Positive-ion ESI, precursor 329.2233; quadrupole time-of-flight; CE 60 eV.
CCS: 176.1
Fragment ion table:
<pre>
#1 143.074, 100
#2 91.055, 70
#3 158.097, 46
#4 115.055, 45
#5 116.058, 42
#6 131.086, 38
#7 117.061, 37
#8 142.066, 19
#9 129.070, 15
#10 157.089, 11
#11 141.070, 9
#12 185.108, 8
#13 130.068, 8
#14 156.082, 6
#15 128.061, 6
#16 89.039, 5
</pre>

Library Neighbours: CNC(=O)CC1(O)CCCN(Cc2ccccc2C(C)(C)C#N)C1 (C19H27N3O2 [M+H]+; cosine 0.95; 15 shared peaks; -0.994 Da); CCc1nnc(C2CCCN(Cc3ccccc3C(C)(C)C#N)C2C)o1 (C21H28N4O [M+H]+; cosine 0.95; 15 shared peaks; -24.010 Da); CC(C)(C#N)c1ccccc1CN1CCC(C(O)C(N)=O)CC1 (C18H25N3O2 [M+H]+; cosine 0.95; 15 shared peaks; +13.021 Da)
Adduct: [M+H]+
Neutral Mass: 328.2151
Formula: C20H28N2O2
Fragments: 158.097 C11H12N+; 143.074 C10H9N+; 131.086 C10H11+; 115.055 C9H7+; 91.055 C7H7+
Diagnostic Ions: 91.055 = benzyl/tropylium
Smiles: CC(C)(C#N)c1ccccc1CN1CCOCC1C1CCCC1O
